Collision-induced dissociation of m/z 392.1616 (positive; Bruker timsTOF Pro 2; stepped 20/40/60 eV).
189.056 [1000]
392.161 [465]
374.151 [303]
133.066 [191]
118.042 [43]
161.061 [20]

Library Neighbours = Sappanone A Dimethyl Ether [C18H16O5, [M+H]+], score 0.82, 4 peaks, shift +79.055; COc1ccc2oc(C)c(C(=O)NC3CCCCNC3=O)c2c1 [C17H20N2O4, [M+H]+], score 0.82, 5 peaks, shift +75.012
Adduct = [M+H]+
Neutral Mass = 391.1532
Candidate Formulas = C12H22FN9O3S (-1.8 ppm), C14H25F4N3O3S (-2.4 ppm), C22H21N3O4 (+2.9 ppm); 112 CHNOPSFCl formulas within 10 ppm
Formula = C22H21N3O4
Neutral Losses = H2O (water) to 374.151
Name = N-(1,5-dimethyl-3-oxo-2-phenyl-2,3-dihydro-1H-pyrazol-4-yl)-5-methoxy-3-methyl-1-benzofuran-2-carboxamide
Smiles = COc1ccc2oc(C(=O)Nc3c(C)n(C)n(-c4ccccc4)c3=O)c(C)c2c1
